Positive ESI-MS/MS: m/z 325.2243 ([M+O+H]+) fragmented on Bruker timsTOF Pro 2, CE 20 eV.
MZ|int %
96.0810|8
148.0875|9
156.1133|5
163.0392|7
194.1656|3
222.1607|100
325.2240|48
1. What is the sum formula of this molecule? C16H28N4O2
2. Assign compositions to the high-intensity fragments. 222.1607 C12H20N3O+, 194.1656 C11H20N3+, 156.1133 C7H14N3O+, 148.0875 C8H10N3+, 96.0810 C6H10N+
3. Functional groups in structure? alcohol; secondary amine; tertiary amine; pyrrolidine
4. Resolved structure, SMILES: CC(C)Cc1noc(CNC2CCCC2N2CCC(O)C2)n1
5. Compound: 1-[(1S,2R)-2-({[3-(2-methylpropyl)-1,2,4-oxadiazol-5-yl]methyl}amino)cyclopentyl]pyrrolidin-3-ol
